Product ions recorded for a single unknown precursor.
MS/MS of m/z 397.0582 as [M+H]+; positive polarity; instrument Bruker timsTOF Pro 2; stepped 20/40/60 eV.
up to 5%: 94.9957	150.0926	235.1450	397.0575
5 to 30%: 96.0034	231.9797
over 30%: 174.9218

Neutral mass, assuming [M+H]+: 397.0582 - 1.0073 = 396.0509 Da.
Elemental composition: C17H21BrN2O2S, +0.5 ppm, RDBE 8.
Product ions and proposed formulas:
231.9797 C8H11BrNS+, loss of C9H11NO2
174.9218 C5H4BrS+, loss of C12H18N2O2
96.0034 C5H4S+, loss of C12H18BrN2O2
The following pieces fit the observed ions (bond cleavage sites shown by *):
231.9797 *C(C)N(C)Cc1ccc(Br)s1
174.9218 *Cc1ccc(Br)s1
96.0034 *Cc1ccc(*)s1
The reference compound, CCOc1ccccc1NC(=O)C(C)N(C)Cc1ccc(Br)s1, has the formula C17H21BrN2O2S.
